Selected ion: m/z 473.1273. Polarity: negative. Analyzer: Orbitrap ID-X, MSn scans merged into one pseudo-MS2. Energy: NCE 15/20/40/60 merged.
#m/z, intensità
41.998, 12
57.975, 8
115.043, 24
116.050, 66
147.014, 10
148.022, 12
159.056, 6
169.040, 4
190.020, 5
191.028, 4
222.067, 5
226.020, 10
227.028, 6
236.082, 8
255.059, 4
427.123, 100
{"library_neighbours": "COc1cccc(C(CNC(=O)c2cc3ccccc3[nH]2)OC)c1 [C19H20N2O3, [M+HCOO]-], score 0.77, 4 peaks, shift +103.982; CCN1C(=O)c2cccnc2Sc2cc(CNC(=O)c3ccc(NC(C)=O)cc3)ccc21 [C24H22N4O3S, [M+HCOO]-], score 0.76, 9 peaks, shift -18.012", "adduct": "[M+HCOO]-", "candidate_formulas": "C14H26FN4O6PS (-0.9 ppm), C24H20N4O2S (-3.7 ppm), C16H28Cl2FN4O2P (-4.7 ppm); 125 CHNOPSFCl formulas within 5 ppm", "formula": "C24H20N4O2S", "fragments": "427.123 C24H19N4O2S-; 148.022 C8H6NS-; 116.050 C8H6N-; 115.043 C8H5N-; 41.998 CNO-", "smiles": "CCN1C(=O)c2cccnc2Sc2cc(CNC(=O)c3cccc4[nH]ccc34)ccc21", "name": "N-[(6-ETHYL-5-OXO-5,6-DIHYDROPYRIDO[2,3-B][1,5]BENZOTHIAZEPIN-9-YL)METHYL]-1H-INDOLE-4-CARBOXAMIDE"}
